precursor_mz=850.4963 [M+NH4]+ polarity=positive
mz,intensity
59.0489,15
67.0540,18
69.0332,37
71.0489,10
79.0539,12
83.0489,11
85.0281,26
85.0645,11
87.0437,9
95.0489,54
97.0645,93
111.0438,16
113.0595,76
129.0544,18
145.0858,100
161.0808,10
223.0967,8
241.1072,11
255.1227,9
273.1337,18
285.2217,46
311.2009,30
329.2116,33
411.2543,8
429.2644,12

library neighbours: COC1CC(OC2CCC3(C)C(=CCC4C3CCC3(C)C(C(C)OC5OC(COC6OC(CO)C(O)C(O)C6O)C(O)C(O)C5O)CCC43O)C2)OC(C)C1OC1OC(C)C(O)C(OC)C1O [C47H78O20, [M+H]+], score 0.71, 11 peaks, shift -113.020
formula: C45H68O14
fragments: 145.0858 C7H13O3+, 113.0595 C6H9O2+, 97.0645 C6H9O+
class: Lipids and lipid-like molecules > Steroids and steroid derivatives > Steroid esters
np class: Terpenoids; Steroids; Pregnane steroids
groups: ester, ketone, alcohol, methoxy, epoxide, steroid-type tetracycle
name: Marsdenoside B
smiles: CC=C(C)C(=O)OC1C2C3(C)CCC(OC4CC(OC)C(OC5OC(C)C(O)C(OC)C5O)C(C)O4)CC3CCC23OC32CCC(C(C)=O)C2(C)C1OC(=O)C(C)=CC
main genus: Marsdenia
instrument: Orbitrap ID-X
collision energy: stepped or merged NCE 15/20/60
